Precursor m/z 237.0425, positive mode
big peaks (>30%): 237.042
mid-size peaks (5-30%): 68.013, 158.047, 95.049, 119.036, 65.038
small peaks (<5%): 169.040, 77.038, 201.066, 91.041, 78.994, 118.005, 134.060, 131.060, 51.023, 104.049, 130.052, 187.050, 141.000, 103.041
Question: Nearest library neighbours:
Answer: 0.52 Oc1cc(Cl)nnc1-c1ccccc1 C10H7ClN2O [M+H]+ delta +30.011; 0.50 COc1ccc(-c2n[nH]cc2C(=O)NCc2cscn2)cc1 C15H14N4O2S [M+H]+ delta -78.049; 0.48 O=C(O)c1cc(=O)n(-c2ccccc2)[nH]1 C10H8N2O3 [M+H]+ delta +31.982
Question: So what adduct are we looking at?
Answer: [M+H]+
Question: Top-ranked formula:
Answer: C11H9ClN2O2
Question: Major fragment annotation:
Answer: 169.040 C10H5N2O+, 158.047 C9H6N2O+, 77.038 C6H5+
Question: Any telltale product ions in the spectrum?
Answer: 77.038 = phenyl
Question: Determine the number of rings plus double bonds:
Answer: 8
Question: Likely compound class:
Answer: Pyridazines and derivatives
Question: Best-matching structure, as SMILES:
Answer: COc1cc(Cl)nn(-c2ccccc2)c1=O
Question: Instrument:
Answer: Orbitrap ID-X
Question: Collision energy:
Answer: stepped or merged NCE 20/45/60
